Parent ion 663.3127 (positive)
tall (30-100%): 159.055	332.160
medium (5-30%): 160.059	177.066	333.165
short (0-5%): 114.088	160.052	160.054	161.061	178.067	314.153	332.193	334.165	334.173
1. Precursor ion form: [2M+H]+
2. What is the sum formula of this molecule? C17H21N3O4
3. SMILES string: Cn1cnc2cc(C(=O)N(CCC(=O)O)CC3CCCO3)ccc21
4. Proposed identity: 3-[1-(1-methyl-1H-1,3-benzodiazol-5-yl)-N-[(oxolan-2-yl)methyl]formamido]propanoic acid
5. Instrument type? Bruker timsTOF Pro 2
6. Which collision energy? 40 eV
7. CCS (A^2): 251.3
